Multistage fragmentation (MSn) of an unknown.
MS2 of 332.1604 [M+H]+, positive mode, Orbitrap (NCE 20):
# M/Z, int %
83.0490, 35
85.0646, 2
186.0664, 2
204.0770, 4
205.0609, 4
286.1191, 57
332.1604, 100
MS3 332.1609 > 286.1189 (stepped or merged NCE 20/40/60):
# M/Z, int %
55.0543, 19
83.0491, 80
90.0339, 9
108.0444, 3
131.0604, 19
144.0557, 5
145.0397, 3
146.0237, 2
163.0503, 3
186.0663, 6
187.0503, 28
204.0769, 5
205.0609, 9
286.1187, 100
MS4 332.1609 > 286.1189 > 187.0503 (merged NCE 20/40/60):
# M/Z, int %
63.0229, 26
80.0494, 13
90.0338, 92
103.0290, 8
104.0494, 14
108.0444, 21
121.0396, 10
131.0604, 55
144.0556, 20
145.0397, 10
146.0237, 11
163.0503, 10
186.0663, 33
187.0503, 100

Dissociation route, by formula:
C17H22N3O4+ -(C2H6O)-> C15H16N3O3+ -(C5H9NO)-> C10H7N2O2+
Formula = C17H21N3O4
Smiles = CCOC1COCCC1NC(=O)c1cccn2c(=O)cc(C)nc12
